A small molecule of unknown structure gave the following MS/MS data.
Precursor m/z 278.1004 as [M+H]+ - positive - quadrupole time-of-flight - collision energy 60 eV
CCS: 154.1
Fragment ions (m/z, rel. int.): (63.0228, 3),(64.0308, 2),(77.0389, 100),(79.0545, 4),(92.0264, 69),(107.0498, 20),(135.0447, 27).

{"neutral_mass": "277.0926", "precursor_ion": "C12H15F3NO3+", "fragments": "79.0545 C6H7+; 77.0389 C6H5+; 63.0228 C5H3+", "diagnostic_ions": "77.0389 = phenyl", "formula": "C12H14F3NO3", "rdbe": "5", "groups": "amide; alcohol; methoxy; benzene ring; trifluoromethyl", "smiles": "COc1ccc(C(=O)N(C)CC(O)C(F)(F)F)cc1"}
